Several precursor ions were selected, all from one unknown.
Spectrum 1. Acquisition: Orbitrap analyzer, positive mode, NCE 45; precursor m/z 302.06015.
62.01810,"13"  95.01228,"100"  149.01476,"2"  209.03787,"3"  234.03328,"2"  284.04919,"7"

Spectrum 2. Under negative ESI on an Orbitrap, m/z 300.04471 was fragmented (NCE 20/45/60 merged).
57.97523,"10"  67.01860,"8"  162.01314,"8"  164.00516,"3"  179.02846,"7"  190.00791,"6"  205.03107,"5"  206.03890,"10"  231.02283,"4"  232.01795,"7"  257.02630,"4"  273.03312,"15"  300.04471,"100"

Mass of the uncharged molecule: 301.0529 from 302.06015 as [M+H]+, 301.0520 from 300.04471 as [M-H]-.
1. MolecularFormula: C14H11N3O3S
2. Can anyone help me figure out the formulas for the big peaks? from the [M-H]- precursor, 232.01795 C10H6N3O2S-; 206.03890 C9H8N3OS-; 179.02846 C8H7N2OS-; 162.01314 C7H4N3S-; 67.01860 C4H3O-
3. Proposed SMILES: CC(=O)Nc1ccc2nc(NC(=O)c3ccco3)sc2c1
